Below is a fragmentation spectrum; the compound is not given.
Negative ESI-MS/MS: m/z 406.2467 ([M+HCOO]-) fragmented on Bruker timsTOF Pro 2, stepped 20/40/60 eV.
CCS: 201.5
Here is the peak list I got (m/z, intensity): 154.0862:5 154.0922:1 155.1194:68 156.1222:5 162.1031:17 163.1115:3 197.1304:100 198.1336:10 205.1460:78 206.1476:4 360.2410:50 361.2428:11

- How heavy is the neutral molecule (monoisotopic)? 361.2478
- Assign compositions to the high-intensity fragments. 205.1460 C11H17N4-; 197.1304 C10H17N2O2-; 155.1194 C8H15N2O-
- Fragment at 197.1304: C10H17N2O2-
- What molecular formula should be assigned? C19H31N5O2
- Double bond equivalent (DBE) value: 7
- Which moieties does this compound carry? amide
- Annotation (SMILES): N1(C(=O)C(NC(C)=O)C(C)CC)CCn2c(C3CCCC3)nnc2C1C
